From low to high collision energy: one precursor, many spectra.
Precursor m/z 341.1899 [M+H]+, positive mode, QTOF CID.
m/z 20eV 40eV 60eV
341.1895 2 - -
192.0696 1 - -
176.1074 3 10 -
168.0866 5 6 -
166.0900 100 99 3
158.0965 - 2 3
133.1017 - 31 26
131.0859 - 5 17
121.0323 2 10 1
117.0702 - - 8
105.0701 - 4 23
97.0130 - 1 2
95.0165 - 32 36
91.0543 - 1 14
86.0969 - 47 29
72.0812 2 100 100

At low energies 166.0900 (C6H16NO2S+) dominates the spectrum; 72.0812 (C4H10N+) does so at high energies.
fragments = 166.0900 C6H16NO2S+, 133.1017 C10H13+, 131.0859 C10H11+, 105.0701 C8H9+, 95.0165 C2H7O2S+, 91.0543 C7H7+, 86.0969 C5H12N+, 72.0812 C4H10N+
formula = C17H28N2O3S
smiles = CCN(C(=O)NCCc1ccc(C)cc1C)C(C)CS(C)(=O)=O
name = 1-[2-(2,4-dimethylphenyl)ethyl]-3-ethyl-3-(1-methanesulfonylpropan-2-yl)urea
